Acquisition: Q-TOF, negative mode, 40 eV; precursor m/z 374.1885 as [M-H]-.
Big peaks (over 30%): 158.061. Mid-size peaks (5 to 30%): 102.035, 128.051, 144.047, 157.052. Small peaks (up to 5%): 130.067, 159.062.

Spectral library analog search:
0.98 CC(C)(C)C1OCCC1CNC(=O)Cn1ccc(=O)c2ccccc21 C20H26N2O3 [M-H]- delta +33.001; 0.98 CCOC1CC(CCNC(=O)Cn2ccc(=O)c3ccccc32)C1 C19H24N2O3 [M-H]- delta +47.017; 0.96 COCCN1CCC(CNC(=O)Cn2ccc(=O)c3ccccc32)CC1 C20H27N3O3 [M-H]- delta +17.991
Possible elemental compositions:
C14H27FN7O2P (+2.6 ppm), C23H25N3O2 (+2.9 ppm), C18H31FNO4P (-4.5 ppm); 59 CHNOPSFCl formulas within 10 ppm
Based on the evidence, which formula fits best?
C23H25N3O2
Precursor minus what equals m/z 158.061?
C13H16N2O
Rings/DBs:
13
Which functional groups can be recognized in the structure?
amide, tertiary amine, benzene ring, pyridine, piperidine
Molecular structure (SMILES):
O=C(Cn1ccc(=O)c2ccccc21)NC1CCN(Cc2ccccc2)CC1
